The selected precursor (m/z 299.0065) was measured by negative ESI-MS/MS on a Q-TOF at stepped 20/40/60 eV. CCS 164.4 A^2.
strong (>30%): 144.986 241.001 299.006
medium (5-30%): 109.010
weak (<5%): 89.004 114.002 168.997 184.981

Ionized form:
[M-H]-
Monoisotopic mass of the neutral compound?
300.0136
Annotated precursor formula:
C12H9ClFN2O2S-
Fragmentation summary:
241.001 C10H7ClFN2S-, 184.981 C8H3ClFO2-, 144.986 C6H3ClFO-, 109.010 C6H2FO-, 89.004 C6HO-
Q: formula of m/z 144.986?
C6H3ClFO-
The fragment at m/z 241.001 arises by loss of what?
C2H2O2
What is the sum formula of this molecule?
C12H10ClFN2O2S
double_bond_equivalents:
8
Substructure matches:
amide, benzene ring, thiazole, aryl fluoride, aryl chloride
Proposed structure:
c1(F)ccc(OCC(=O)Nc2scnc2C)cc1Cl
